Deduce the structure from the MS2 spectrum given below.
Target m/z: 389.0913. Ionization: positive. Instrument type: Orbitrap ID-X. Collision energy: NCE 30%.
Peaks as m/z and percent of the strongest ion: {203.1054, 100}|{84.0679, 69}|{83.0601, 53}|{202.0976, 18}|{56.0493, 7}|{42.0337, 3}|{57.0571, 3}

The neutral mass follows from [M+H]+ as 389.0913 - 1.0073 = 388.0840 Da.
94 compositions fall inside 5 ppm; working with C17H16N4O5S (-0.3 ppm; RDBE 12).
Which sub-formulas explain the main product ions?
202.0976 C11H12N3O+, loss of C6H5NO4S
84.0679 C4H8N2+, loss of C13H9N2O5S
83.0601 C4H7N2+, loss of C13H10N2O5S
Matched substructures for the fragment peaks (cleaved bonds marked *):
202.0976 *Nc1c(C)n(C)n(-c2ccccc2)c1=O
The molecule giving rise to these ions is c1cccc(S(=O)(=O)Nc2c(C)n(C)n(-c3ccccc3)c2=O)c1[N+](=O)[O-] (C17H16N4O5S).
